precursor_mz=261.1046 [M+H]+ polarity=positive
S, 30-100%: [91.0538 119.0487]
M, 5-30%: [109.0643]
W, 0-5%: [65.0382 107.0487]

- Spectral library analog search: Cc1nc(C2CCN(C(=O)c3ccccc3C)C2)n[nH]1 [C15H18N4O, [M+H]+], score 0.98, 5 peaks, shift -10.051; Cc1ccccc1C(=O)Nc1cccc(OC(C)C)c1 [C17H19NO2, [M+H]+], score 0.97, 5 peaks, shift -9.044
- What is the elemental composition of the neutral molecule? C14H16N2OS
- What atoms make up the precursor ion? C14H17N2OS+
- Which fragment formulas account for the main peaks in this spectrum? 119.0487 C8H7O+; 107.0487 C7H7O+; 91.0538 C7H7+
- What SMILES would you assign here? Cc1ccccc1C(=O)Nc1ncc(C(C)C)s1
- Instrument: Orbitrap ID-X
- Which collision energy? 60% (normalized)
